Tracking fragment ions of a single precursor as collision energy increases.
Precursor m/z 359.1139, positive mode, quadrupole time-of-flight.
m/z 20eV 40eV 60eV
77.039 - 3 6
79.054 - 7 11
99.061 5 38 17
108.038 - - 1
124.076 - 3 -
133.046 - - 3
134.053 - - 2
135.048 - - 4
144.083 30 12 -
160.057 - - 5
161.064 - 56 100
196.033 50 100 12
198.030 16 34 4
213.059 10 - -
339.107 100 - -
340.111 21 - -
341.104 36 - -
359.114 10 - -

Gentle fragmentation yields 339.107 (C17H18ClF2N2O+) as the main ion, while stronger fragmentation makes 161.064 (C7H9F2NO+) the main ion.
Q: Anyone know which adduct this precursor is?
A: [M+H]+
Q: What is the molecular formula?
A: C17H18ClF3N2O
Q: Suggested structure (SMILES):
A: O=C(NCCc1c[nH]c2cc(F)c(Cl)cc12)C1CCCC(F)(F)C1
